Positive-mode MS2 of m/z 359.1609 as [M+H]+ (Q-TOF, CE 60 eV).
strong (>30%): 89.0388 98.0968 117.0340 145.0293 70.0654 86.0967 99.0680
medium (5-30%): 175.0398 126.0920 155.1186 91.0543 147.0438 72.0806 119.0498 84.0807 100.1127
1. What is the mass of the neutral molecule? 358.1529
2. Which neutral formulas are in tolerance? C10H24F2N8S2 (+0.8 ppm), C19H22N2O5 (+2.1 ppm), C14H22F4N2O4 (+5.7 ppm), C10H21F3N8OS (+7.0 ppm), C18H25F2O3P (+7.5 ppm); 73 CHNOPSFCl formulas within 10 ppm
3. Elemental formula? C19H22N2O5
4. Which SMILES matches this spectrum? CCCN1CCCN(C(=O)COc2ccc3ccc(=O)oc3c2)CC1=O
